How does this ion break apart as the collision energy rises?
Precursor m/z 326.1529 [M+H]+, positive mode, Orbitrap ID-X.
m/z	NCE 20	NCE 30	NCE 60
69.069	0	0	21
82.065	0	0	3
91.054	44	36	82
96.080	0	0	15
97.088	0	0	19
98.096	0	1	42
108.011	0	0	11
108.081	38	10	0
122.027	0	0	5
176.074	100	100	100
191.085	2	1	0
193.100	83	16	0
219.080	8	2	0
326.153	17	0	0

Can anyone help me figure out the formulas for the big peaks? 193.100 C7H17N2O2S+, 176.074 C7H14NO2S+, 108.081 C7H10N+, 108.011 C2H6NO2S+, 98.096 C6H12N+, 97.088 C6H11N+, 96.080 C6H10N+, 91.054 C7H7+. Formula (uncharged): C15H23N3O3S. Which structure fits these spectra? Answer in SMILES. CS(=O)(=O)N1CCC(CNC(=O)NCc2ccccc2)CC1.
